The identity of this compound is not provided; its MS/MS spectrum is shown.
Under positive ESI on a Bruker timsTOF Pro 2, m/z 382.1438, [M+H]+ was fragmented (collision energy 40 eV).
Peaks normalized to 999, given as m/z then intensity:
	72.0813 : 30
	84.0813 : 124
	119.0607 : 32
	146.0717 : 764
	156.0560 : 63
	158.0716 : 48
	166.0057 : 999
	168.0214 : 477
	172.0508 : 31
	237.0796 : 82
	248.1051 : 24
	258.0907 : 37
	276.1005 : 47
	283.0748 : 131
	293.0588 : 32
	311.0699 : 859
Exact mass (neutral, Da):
381.1356
Precursor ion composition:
C20H21ClN5O+
Product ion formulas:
311.0699 C16H12ClN4O+; 283.0748 C15H12ClN4+; 237.0796 C12H14ClN2O+; 168.0214 C8H7ClNO+; 166.0057 C8H5ClNO+; 158.0716 C9H8N3+; 156.0560 C9H6N3+; 146.0717 C8H8N3+
m/z 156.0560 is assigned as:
C9H6N3+
What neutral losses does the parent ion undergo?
C4H9N (pyrrolidine) to 311.0699
Candidate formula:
C20H20ClN5O
What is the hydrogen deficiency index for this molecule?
13
Substructures:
amide, aniline nitrogen, benzene ring, pyrrolidine, aryl chloride
Which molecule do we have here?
4-chloro-N-[(1-phenyl-1H-1,2,4-triazol-5-yl)methyl]-2-(pyrrolidine-1-carbonyl)aniline
Tentative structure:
O=C(c1cc(Cl)ccc1NCc1ncnn1-c1ccccc1)N1CCCC1
